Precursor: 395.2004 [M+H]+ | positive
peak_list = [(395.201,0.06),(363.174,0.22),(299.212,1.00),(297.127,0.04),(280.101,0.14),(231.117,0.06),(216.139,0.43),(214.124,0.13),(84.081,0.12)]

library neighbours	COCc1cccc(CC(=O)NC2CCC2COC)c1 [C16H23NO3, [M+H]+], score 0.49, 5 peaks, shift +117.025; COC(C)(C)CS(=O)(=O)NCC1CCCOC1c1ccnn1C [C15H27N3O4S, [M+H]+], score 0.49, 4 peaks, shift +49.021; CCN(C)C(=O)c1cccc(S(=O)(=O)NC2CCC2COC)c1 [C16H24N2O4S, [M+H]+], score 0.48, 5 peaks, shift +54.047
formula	C20H30N2O4S
precursor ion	C20H31N2O4S+
groups	amide; methoxy; sulfonamide; benzene ring; piperidine
smiles	COCc1cccc(CC(=O)N2CCCC(S(=O)(=O)NC3CCCC3)C2)c1
instrument	Bruker timsTOF Pro 2
collision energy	20 eV
ccs	196.4
